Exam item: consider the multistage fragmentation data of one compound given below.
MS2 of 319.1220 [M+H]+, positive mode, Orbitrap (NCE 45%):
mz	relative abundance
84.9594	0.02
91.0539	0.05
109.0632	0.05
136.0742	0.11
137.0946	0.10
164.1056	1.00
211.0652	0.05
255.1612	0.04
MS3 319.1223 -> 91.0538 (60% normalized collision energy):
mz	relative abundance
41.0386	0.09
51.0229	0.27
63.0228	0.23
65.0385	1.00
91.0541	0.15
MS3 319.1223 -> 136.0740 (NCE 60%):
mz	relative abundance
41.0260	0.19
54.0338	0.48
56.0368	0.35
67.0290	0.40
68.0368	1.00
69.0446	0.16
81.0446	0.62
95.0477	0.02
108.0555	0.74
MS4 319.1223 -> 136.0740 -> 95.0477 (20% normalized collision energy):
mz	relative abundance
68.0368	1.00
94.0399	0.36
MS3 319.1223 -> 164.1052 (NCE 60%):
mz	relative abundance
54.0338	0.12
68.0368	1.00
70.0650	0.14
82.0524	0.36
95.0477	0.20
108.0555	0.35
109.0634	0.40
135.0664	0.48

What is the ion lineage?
C15H19N4O2S+ -(C8H12N4O2S)-> C7H7+
C15H19N4O2S+ -(C9H11O2S)-> C6H8N4+ -(C2H3N)-> C4H5N3+
C15H19N4O2S+ -(C7H7O2S)-> C8H12N4+
Which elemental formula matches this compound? C15H18N4O2S. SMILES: O=S(=O)(Cc1ccccc1)Nc1cnc(N2CCCC2)nc1.
